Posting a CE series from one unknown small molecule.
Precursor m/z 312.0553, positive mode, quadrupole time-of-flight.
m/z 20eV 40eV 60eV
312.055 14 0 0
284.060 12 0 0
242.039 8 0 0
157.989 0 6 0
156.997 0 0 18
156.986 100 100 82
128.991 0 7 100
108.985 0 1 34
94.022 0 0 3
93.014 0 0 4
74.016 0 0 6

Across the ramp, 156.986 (C7H3ClFO+) is the base peak at the low end and 128.991 (C6H3ClF+) at the high end.
Q: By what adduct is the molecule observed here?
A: [M+H]+
Q: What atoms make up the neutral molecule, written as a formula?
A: C13H11ClFN3O3
Q: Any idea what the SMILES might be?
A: O=C(c1c(F)cccc1Cl)N1CCOC(c2ncon2)C1
